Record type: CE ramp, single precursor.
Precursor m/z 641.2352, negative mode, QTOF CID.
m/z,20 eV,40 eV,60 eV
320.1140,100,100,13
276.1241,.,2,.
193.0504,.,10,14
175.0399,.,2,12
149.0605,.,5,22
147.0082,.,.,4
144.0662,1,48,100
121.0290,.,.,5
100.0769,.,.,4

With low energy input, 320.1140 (C16H18NO6-) is the prominent product ion; with high energy input, 144.0662 (C6H10NO3-) is.
Adduct	[2M-H]-
Fragments	320.1140 C16H18NO6-, 193.0504 C10H9O4-, 175.0399 C10H7O3-, 149.0605 C9H9O2-, 144.0662 C6H10NO3-
Formula	C16H19NO6
Smiles	O=C(O)CC1CN(C(=O)Cc2ccc3c(c2)OCCO3)CCO1
